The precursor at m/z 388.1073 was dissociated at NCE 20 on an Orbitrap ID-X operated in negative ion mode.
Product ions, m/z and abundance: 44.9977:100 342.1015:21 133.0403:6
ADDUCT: [M+HCOO]-
NEUTRAL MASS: 343.1088
PRECURSOR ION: C19H19ClN3O4-
FRAGMENTS: 342.1015 C18H17ClN3O2-, 133.0403 C7H5N2O-
NEUTRAL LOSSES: CH2O2 (formic acid from the adduct) to 342.1015
FORMULA: C18H18ClN3O2
RDBE: 11
GROUPS: amide, benzene ring, furan, pyrazole, aryl chloride
SMILES: O=C(CCc1cccc(Cl)c1)NCCn1cc(-c2ccoc2)cn1
